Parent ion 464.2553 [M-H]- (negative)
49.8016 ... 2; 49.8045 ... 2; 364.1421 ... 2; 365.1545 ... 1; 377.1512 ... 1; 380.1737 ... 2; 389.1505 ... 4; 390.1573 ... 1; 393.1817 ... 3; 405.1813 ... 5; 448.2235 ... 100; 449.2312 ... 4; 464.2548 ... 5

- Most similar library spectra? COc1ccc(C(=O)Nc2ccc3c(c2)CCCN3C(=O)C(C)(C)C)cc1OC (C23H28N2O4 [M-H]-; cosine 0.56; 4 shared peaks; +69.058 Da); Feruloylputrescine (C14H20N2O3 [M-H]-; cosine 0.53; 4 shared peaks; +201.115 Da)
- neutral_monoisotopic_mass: 465.2641
- Candidate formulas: C21H40ClF4NO3 (-1.5 ppm), C20H41ClN5O3P (-2.1 ppm), C28H31N7 (-3.3 ppm); 52 CHNOPSFCl formulas within 5 ppm
- Formula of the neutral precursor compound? C28H31N7
- Class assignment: Benzimidazoles / Phenylbenzimidazoles
- Tentative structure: Cc1cc(N(C)C)ccc1-c1nc2ccc(-c3nc4ccc(N5CCN(C)CC5)cc4[nH]3)cc2[nH]1
- What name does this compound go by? Methylproamine
- Which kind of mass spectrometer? Orbitrap ID-X
- Which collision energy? NCE 60%
